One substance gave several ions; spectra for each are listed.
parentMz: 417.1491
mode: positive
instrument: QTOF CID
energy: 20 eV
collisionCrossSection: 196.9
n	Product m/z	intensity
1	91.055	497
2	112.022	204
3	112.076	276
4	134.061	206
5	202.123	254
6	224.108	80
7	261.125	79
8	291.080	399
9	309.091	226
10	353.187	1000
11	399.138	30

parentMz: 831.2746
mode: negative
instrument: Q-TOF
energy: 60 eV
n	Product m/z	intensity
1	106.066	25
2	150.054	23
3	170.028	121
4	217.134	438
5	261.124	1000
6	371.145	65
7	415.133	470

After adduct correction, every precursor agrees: 416.1418 from 417.1491 as [M+H]+, 416.1409 from 831.2746 as [2M-H]-.
Question: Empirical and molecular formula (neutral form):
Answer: C21H24N2O5S
Question: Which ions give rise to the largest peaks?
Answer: from the [2M-H]- precursor, 415.133 C21H23N2O5S-, 261.124 C14H17N2O3-, 217.134 C13H17N2O-, 170.028 C7H8NO2S-
Question: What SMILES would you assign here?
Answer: c1(CS(=O)(=O)N2CCC(C(=O)Nc3ccc(C(=O)O)c(C)c3)CC2)ccccc1
